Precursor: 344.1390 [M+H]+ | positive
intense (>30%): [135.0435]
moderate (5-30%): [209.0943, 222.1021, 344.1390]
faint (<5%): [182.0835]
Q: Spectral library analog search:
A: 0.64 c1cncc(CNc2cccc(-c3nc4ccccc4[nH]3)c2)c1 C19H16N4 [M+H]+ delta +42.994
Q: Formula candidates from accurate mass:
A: C11H15F2N9O2 (+0.1 ppm), C21H17N3O2 (-1.0 ppm), C15H22ClF4NO (-2.6 ppm), C15H28Cl2FNS (+4.0 ppm), C12H26ClN3O4S (-4.5 ppm); 31 CHNOPSFCl formulas within 5 ppm
Q: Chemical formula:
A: C21H17N3O2
Q: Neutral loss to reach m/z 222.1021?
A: C7H6O2
Q: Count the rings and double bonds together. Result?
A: 15
Q: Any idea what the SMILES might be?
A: c1cc(NCc2ccc3c(c2)OCO3)cc(-c2nc3ccccc3[nH]2)c1
Q: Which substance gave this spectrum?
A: 3-(1H-benzimidazol-2-yl)-N-(1,3-benzodioxol-5-ylmethyl)aniline
Q: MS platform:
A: Orbitrap ID-X
Q: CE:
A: NCE 45
